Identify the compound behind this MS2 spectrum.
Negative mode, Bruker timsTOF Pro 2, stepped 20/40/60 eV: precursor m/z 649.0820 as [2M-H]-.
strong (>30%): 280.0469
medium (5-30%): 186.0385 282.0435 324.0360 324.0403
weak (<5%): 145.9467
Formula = C14H15NO4S2
Smiles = CCc1ccccc1N(C)S(=O)(=O)c1csc(C(=O)O)c1
Name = 4-[(2-ethylphenyl)(methyl)sulfamoyl]thiophene-2-carboxylic acid
